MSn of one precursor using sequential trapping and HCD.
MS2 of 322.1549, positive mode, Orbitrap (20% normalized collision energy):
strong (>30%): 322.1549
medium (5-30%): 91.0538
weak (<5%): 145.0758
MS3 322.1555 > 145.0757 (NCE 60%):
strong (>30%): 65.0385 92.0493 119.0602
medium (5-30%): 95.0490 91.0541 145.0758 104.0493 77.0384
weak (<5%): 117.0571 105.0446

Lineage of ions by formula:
C19H20N3O2+ -(C10H11NO2)-> C9H9N2+
{"adduct": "[M+H]+", "formula": "C19H19N3O2", "smiles": "O=C(COCc1ccccc1)N1CC(n2cnc3ccccc32)C1"}
